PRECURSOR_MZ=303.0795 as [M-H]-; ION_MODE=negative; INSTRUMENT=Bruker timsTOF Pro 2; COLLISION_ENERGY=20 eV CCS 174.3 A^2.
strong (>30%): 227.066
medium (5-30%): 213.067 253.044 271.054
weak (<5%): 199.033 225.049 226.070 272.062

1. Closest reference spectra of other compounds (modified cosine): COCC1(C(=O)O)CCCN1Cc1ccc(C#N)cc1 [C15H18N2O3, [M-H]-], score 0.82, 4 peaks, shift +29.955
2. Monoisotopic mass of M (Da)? 304.0882
3. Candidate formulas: C14H18ClFO4 (-3.3 ppm), C15H16N2O3S (-4.6 ppm), C9H18ClFN2O6 (+10.0 ppm); 64 CHNOPSFCl formulas within 10 ppm
4. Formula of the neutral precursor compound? C15H16N2O3S
5. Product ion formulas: 271.054 C14H11N2O2S-; 253.044 C14H9N2OS-; 227.066 C13H11N2S-
6. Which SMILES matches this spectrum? N(C(=O)CCC(=O)OC)c1cccnc1-c1csc(C)c1
